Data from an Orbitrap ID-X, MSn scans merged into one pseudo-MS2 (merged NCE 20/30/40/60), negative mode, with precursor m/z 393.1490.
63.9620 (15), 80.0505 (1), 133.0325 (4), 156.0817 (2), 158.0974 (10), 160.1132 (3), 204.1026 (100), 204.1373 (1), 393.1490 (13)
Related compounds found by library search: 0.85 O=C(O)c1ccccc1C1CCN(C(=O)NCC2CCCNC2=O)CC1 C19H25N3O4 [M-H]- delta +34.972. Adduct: [M-H]-. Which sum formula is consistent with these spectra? C19H26N2O5S. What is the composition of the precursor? C19H25N2O5S-. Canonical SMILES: O=C(O)c1ccccc1C1CCN(C(=O)NCC2CCCCS2(=O)=O)CC1.
